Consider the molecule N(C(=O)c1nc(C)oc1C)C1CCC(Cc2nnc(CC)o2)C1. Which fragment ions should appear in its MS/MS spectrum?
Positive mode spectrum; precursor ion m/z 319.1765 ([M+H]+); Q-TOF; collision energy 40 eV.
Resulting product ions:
124.040 / 100;
179.118 / 47;
113.072 / 33;
82.029 / 9;
161.134 / 4;
123.055 / 2;
96.045 / 2
Ion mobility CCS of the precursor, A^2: 177.0
